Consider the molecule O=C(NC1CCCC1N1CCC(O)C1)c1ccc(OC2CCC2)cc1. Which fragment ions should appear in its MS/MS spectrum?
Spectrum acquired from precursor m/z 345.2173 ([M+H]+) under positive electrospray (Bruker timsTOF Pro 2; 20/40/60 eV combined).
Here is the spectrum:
strong (>30%): 345.2182 121.0288 258.1496 204.1025
medium (5-30%): 138.0555 175.0761 192.1026 93.0338 84.0811 95.0495 154.1230
weak (<5%): 67.0545
CCS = 193.8
